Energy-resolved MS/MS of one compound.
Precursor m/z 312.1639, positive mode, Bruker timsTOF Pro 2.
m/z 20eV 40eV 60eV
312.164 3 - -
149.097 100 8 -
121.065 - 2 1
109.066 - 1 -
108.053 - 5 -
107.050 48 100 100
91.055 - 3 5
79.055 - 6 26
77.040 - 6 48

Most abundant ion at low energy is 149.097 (C10H13O+); at high energy it is 107.050 (C7H7O+).
Determine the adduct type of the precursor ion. [M+H]+
Major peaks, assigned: 149.097 C10H13O+, 107.050 C7H7O+, 79.055 C6H7+, 77.040 C6H5+
What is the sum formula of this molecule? C16H25NO3S
SMILES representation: c1cccc(OC(C)C)c1CN(CC)C1CCS(=O)(=O)C1
